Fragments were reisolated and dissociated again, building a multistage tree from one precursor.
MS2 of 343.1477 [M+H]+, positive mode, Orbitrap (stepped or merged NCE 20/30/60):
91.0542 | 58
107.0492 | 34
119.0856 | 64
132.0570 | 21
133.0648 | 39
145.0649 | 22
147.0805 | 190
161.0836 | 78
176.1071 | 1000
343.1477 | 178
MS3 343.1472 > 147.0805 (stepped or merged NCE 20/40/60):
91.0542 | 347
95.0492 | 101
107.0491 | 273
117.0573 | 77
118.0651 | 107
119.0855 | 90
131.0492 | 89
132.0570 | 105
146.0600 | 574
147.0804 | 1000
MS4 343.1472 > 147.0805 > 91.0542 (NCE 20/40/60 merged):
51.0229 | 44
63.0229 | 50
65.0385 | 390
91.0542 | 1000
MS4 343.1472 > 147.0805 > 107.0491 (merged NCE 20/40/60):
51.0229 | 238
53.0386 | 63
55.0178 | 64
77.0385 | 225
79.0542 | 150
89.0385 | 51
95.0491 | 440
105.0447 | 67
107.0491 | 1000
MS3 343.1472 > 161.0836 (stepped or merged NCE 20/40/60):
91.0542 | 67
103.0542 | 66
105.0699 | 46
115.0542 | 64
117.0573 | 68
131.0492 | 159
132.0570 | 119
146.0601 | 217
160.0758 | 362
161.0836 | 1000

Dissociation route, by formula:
C19H23N2O2S+ -(C9H12N2OS)-> C10H11O+ -(C3H4O)-> C7H7+
C19H23N2O2S+ -(C9H12N2OS)-> C10H11O+ -(C3H4)-> C7H7O+
C19H23N2O2S+ -(C9H12NOS)-> C10H11NO+
- Composition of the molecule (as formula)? C19H22N2O2S
- SMILES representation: CSc1cccc(NC(=O)CN2CCc3ccc(O)cc3CC2)c1
